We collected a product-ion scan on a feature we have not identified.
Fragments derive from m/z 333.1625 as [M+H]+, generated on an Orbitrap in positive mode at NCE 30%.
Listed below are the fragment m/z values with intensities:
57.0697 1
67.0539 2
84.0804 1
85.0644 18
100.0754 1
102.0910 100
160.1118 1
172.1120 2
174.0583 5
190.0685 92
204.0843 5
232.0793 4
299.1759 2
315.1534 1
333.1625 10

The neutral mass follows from [M+H]+ as 333.1625 - 1.0073 = 332.1552 Da.
Exam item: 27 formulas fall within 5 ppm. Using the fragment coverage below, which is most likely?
C8H22F2N8O2S -0.7 ppm, 99%
C18H24N2O2S -1.9 ppm, 100%
C9H26FN6O2PS -2.2 ppm, 100%
Rather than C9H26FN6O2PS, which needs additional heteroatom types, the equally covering C18H24N2O2S is selected (-1.9 ppm, RDBE 8).
Subformula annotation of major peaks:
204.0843 C12H14NS+, loss of C6H11NO2
190.0685 C11H12NS+, loss of C7H13NO2
174.0583 C7H12NO2S+, loss of C11H13N
102.0910 C5H12NO+, loss of C13H13NOS
85.0644 C5H9O+, loss of C13H16N2OS
Structural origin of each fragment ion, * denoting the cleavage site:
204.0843 *CSc1cn(CCC)c2ccccc12
190.0685 *Sc1cn(CCC)c2ccccc12
174.0583 *SCC(=O)NCC1CCCO1
102.0910 *NCC1CCCO1
The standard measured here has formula C18H24N2O2S and structure c1cccc2c(SCC(=O)NCC3CCCO3)cn(CCC)c12.
